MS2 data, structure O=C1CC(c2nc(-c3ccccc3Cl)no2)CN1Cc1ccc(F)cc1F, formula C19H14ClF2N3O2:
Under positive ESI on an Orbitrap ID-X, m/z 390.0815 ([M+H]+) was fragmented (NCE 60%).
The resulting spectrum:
80.0490  3 "C5H6N+", 82.0647  9 "C5H8N+", 109.0755  8, 110.0595  3, 127.0349  100 "C7H5F2+", 236.1210  3
